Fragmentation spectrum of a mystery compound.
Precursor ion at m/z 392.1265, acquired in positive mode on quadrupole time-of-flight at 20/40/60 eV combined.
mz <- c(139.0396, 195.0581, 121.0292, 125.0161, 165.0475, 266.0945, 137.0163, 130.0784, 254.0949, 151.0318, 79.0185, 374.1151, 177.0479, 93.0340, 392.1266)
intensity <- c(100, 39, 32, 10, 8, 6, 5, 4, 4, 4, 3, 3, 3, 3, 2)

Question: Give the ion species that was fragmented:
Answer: [M+H]+
Question: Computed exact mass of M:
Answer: 391.1187
Question: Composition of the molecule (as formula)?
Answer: C20H22ClNO5
Question: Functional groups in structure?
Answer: carboxylic acid, amide, benzene ring, furan, aryl chloride
Question: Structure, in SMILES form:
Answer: OC(=O)c1cc(CN(C)C(=O)C2(c3ccc(Cl)cc3)CCOCC2)oc1C
